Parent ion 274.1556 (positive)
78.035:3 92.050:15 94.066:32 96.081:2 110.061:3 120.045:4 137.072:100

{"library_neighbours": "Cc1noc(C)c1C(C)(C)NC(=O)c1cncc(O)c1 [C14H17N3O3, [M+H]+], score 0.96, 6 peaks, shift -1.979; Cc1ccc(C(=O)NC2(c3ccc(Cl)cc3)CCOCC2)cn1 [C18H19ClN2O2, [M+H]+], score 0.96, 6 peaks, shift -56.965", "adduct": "[M+H]+", "candidate_formulas": "C15H19N3O2 (+2.2 ppm), C14H24ClNO2 (-4.5 ppm), C10H19F4N3O (+7.0 ppm); 12 CHNOPSFCl formulas within 10 ppm", "formula": "C15H19N3O2", "smiles": "CCC(NC(=O)c1cncc(C)c1)c1c(C)noc1C", "instrument": "Bruker timsTOF Pro 2", "collision_energy": "40 eV", "ccs": "174.8"}
